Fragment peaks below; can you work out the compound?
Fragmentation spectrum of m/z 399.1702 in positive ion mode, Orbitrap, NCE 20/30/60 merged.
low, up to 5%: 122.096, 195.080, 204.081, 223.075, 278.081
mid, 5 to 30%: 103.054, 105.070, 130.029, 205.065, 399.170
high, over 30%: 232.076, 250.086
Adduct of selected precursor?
[M+H]+
Calc. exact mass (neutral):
398.1630
Any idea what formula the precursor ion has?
C25H23N2O3+
List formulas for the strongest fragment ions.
250.086 C16H12NO2+, 232.076 C16H10NO+, 205.065 C15H9O+, 130.029 C8H4NO+, 103.054 C8H7+
What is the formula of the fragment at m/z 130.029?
C8H4NO+
Neutral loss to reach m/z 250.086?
C9H11NO
What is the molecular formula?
C25H22N2O3
Unsaturation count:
16
Substructures:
amide; imide; benzene ring
Enter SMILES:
O=C(NCCc1ccccc1)C(Cc1ccccc1)N1C(=O)c2ccccc2C1=O
